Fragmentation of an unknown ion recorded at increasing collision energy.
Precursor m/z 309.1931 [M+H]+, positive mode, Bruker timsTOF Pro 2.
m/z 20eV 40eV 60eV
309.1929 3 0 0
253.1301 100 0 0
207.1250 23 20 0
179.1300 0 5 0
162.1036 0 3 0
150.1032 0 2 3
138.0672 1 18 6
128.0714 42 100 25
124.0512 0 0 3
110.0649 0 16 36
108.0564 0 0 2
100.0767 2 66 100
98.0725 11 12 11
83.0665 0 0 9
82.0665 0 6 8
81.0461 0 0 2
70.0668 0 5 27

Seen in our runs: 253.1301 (C11H17N4O3+) tops the low-energy scan, 100.0767 (C5H10NO+) tops the high-energy scan.
Question: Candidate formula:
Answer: C15H24N4O3
Question: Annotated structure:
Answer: Cc1cc(NC(=O)CN2CCCC2C(=O)O)n(C(C)(C)C)n1
